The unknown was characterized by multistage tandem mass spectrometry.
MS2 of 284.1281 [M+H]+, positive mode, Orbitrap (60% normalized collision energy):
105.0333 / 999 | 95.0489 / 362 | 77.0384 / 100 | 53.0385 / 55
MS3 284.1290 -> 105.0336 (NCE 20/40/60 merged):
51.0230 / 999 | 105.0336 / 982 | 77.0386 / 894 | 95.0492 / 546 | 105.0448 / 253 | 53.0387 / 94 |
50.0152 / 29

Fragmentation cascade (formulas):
C17H18NO3+ -(C10H13NO2)-> C7H5O+
{"formula": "C17H17NO3", "class": "Carboxylic acids and derivatives / Amino acids, peptides, and analogues", "smiles": "COC(=O)C(Cc1ccccc1)NC(=O)c1ccccc1", "name": "N-Benzoyl-L-Phenylalanine Methyl Ester"}
